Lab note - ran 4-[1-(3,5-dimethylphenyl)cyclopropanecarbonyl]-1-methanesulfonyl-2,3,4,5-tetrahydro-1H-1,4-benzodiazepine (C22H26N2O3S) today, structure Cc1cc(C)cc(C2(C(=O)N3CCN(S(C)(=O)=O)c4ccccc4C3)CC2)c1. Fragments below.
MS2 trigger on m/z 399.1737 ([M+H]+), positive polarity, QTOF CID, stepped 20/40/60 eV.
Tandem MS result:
91.0548, 3 (C7H7+)
105.0705, 14 (C8H9+)
115.0550, 4 (C9H7+)
117.0708, 6 (C9H9+)
128.0626, 3 (C10H8+)
129.0704, 6 (C10H9+)
130.0782, 19 (C10H10+)
143.0862, 4 (C11H11+)
145.1021, 100 (C11H13+)
173.0969, 19 (C12H13O+)
399.1751, 19 (C22H27N2O3S+)
